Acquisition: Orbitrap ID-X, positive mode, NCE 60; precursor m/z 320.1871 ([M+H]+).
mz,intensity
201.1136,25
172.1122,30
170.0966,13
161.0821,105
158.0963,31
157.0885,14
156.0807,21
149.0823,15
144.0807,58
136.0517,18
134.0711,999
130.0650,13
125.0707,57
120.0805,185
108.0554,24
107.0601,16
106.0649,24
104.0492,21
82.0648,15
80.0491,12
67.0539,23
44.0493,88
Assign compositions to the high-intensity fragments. 161.0821 C8H9N4+; 134.0711 C7H8N3+; 44.0493 C2H6N+. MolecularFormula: C19H21N5. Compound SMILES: Cc1cc(N2CCN(c3nccc4ccccc34)CC2)nc(C)n1.
